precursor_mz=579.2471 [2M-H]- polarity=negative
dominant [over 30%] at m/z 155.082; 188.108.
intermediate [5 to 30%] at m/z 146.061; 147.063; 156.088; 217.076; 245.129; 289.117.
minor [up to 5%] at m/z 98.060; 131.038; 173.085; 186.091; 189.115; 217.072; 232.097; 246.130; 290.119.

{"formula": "C15H18N2O4", "precursor_ion": "C30H35N4O8-", "smiles": "CNC(=O)C1(C(=O)N(C)Cc2ccc(C(=O)O)cc2)CC1", "instrument": "Bruker timsTOF Pro 2", "collision_energy": "60 eV", "ccs": "237.6"}
